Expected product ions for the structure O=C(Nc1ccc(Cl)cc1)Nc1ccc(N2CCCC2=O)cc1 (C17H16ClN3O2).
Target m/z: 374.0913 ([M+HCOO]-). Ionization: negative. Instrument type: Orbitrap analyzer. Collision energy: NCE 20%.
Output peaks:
mass=126.0108, height=100
mass=175.0868, height=20
mass=201.0659, height=13
mass=328.0848, height=51
